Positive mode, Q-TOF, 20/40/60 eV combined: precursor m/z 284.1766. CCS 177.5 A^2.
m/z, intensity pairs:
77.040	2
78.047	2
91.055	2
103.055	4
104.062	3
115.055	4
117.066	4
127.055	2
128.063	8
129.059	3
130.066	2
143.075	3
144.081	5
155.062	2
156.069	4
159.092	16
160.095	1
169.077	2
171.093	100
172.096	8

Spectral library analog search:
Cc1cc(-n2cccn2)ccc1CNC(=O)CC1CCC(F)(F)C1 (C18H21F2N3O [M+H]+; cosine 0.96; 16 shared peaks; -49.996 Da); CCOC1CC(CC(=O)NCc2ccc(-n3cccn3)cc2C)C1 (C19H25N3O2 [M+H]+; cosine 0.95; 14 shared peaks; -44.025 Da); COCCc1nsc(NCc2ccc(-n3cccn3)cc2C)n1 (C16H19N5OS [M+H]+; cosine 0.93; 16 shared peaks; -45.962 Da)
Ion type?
[M+H]+
Formula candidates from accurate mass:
C9H23ClFN7 (+2.0 ppm), C17H21N3O (+3.0 ppm), C14H25N3OS (-8.9 ppm); 14 CHNOPSFCl formulas within 10 ppm
What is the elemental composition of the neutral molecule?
C17H21N3O
Determine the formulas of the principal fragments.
171.093 C11H11N2+; 159.092 C10H11N2+; 156.069 C10H8N2+; 144.081 C10H10N+; 103.055 C8H7+
Which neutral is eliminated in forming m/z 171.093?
C6H11NO
What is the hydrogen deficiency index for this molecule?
9
Which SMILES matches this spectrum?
Cc1cc(-n2cccn2)ccc1CNC(=O)C(C)C1CC1
